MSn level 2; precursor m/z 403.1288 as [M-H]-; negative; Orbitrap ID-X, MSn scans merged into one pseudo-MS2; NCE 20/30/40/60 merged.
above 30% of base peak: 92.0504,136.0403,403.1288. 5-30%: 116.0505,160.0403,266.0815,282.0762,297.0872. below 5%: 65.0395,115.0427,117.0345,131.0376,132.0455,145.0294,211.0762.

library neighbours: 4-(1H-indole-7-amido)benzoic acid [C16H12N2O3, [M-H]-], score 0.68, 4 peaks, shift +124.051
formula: C23H20N2O5
fragments: 160.0403 C9H6NO2-; 136.0403 C7H6NO2-; 92.0504 C6H6N-
name: bentiromide
smiles: O=C(O)c1ccc(NC(=O)C(Cc2ccc(O)cc2)NC(=O)c2ccccc2)cc1
